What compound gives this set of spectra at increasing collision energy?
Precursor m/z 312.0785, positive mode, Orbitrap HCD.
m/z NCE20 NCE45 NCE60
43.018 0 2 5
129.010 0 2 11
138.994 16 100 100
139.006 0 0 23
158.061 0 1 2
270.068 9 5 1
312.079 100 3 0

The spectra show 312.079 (C18H15ClNO2+) as the strongest signal at low energy, with 138.994 (C7H4ClO+) taking its place at high energy.
Question: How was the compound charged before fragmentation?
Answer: [M+H]+
Question: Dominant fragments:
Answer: 138.994 C7H4ClO+
Question: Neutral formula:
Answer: C18H14ClNO2
Question: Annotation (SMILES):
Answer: CC(=O)c1c(C)c(C(=O)c2ccc(Cl)cc2)n2ccccc12
